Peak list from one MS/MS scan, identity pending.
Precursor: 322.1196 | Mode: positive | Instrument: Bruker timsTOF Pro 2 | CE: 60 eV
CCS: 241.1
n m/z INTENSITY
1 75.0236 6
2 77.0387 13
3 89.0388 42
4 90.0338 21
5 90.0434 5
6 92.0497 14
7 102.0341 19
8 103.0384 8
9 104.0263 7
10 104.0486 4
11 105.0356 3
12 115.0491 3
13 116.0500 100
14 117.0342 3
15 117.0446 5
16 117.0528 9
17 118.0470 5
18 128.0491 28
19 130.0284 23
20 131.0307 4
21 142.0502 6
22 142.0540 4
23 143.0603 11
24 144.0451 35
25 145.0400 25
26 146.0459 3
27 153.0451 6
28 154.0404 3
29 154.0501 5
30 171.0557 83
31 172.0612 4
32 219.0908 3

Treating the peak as [M+H]+ leaves a neutral of 322.1196 - 1.0073 = 321.1123 Da.
10 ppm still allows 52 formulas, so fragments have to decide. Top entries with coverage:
C15H16FN3O4 -0.5 ppm, 99%
C18H15N3O3 +3.1 ppm, 96%
C12H16N7O2P +6.3 ppm, 99%
Result: C18H15N3O3 (+3.1 ppm, RDBE 13). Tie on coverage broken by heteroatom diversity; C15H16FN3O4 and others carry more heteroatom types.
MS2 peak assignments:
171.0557 C10H7N2O+, loss of C8H9NO2
144.0451 C9H6NO+, loss of C9H10N2O2
128.0491 C9H6N+, loss of C9H10N2O3
116.0500 C8H6N+, loss of C10H10N2O3
89.0388 C7H5+, loss of C11H11N3O3
Answer: C18H15N3O3, Cc1ccc(C(=O)O)cc1NC(=O)c1ccccc1-n1cccn1
